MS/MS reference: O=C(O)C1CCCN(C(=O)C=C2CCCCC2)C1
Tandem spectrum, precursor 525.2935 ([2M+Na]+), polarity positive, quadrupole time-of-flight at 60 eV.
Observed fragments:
152.070  14
274.142  100
CCS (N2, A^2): 229.0
